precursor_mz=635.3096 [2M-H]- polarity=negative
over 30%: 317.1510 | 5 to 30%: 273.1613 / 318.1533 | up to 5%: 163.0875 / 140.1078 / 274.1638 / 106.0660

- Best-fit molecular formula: C17H22N2O4
- Main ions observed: 317.1510 C17H21N2O4-; 273.1613 C16H21N2O2-; 163.0875 C9H11N2O-
- Structure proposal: Cc1ccc(NC(=O)CN2CCCCCCC2=O)cc1C(=O)O
- Exam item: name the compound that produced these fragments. 2-methyl-5-[2-(2-oxoazocan-1-yl)acetamido]benzoic acid
- Instrument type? Bruker timsTOF Pro 2
- Energy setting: 20/40/60 eV combined
- CCS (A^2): 250.2
